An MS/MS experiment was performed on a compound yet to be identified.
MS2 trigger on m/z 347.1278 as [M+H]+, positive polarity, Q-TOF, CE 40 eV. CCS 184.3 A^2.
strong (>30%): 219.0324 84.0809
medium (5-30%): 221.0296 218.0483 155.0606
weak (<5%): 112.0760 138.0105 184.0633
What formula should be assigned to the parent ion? C17H20ClN4O2+. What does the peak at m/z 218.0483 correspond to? C11H9ClN3+. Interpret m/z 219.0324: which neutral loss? C6H12N2O. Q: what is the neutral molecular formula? C17H19ClN4O2. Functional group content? amide; lactam; benzene ring; pyrazole; aryl chloride. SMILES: Cc1cn(-c2ccccc2Cl)nc1C(=O)NC1CCCCNC1=O.
